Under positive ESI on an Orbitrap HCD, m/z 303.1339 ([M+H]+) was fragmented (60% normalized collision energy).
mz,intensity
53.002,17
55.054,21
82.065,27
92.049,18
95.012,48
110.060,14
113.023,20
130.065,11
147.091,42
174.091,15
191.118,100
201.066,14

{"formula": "C16H18N2O4", "groups": "carboxylic acid; amide; lactam; benzene ring", "smiles": "O=C1CCCCN1c1cccc(NC(=O)C2(C(=O)O)CC2)c1"}
